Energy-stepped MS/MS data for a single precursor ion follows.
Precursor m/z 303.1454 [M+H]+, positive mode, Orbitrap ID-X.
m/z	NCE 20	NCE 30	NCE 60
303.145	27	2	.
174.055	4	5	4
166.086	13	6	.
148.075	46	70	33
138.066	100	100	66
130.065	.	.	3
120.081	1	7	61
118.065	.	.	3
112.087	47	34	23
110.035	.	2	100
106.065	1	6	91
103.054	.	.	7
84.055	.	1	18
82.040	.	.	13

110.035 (C4H4N3O+) becomes the base peak at high energy, while 138.066 (C6H8N3O+) holds that role at low energy.
Main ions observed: 166.086 C9H12NO2+; 148.075 C9H10NO+; 138.066 C6H8N3O+; 120.081 C8H10N+; 112.087 C5H10N3+; 110.035 C4H4N3O+; 106.065 C7H8N+; 84.055 C3H6N3+. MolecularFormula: C15H18N4O3. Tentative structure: CCn1ccc(NC(=O)Nc2cccc(CCC(=O)O)c2)n1.
